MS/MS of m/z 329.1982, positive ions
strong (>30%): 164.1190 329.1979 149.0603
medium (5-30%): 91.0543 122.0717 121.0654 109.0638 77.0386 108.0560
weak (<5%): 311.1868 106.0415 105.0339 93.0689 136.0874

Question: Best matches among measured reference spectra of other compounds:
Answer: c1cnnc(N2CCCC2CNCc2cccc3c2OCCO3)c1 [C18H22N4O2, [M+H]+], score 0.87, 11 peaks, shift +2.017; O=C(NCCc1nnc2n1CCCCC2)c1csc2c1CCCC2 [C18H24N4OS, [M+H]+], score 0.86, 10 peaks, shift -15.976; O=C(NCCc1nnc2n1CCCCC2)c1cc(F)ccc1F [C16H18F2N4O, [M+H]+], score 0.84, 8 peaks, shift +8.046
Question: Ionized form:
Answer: [M+H]+
Question: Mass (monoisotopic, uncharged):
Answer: 328.1899
Question: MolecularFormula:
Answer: C18H24N4O2
Question: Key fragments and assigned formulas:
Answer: 164.1190 C9H14N3+, 149.0603 C9H9O2+, 91.0543 C7H7+
Question: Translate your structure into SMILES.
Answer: COc1cc(C(=O)NCCc2nnc3n2CCCCC3)ccc1C
Question: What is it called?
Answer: 3-methoxy-4-methyl-N-(2-{5H,6H,7H,8H,9H-[1,2,4]triazolo[4,3-a]azepin-3-yl}ethyl)benzamide
Question: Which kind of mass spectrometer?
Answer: Bruker timsTOF Pro 2
Question: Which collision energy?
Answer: 20/40/60 eV combined
Question: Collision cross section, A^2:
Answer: 187.3
